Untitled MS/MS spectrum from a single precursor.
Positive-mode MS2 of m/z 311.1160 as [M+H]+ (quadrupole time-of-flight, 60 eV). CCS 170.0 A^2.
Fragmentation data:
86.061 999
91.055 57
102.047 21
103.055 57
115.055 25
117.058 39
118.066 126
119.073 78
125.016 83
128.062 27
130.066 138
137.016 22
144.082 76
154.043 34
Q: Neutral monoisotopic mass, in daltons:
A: 310.1084
Q: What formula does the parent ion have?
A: C15H20ClN2O3+
Q: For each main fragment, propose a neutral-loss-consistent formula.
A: 130.066 C9H8N+, 118.066 C8H8N+, 86.061 C4H8NO+
Q: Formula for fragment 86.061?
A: C4H8NO+
Q: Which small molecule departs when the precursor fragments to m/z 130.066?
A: C6H12ClNO3
Q: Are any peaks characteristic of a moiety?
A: 125.016 = chlorobenzyl; 91.055 = benzyl/tropylium
Q: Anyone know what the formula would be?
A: C15H19ClN2O3
Q: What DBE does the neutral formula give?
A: 7
Q: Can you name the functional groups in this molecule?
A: amide; secondary amine; benzene ring; morpholine; aryl chloride
Q: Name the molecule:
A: 2-(2-chlorophenyl)-4-(morpholine-3-carbonyl)morpholine
Q: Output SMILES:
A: O=C(C1COCCN1)N1CCOC(c2ccccc2Cl)C1
